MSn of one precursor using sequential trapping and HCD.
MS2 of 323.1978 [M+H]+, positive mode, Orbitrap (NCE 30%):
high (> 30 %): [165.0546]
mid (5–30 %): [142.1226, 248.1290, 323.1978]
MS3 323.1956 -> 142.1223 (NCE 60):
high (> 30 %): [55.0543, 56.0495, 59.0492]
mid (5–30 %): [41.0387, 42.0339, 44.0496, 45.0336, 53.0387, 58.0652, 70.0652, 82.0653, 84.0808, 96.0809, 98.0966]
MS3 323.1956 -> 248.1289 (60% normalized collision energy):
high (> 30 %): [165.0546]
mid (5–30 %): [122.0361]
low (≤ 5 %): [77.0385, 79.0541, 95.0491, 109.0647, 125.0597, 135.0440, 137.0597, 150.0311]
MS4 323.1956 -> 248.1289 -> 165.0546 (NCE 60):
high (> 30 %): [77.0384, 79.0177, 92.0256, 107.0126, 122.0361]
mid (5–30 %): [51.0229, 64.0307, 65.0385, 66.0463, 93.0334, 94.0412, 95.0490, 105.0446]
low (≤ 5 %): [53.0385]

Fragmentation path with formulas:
C17H27N2O4+ -(C9H11NO3)-> C8H16NO+
C17H27N2O4+ -(C3H9NO)-> C14H18NO3+ -(C5H9N)-> C9H9O3+
What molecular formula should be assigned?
C17H26N2O4
Please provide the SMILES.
COCCN1CCC(NC(=O)c2ccc(OC)cc2OC)CC1
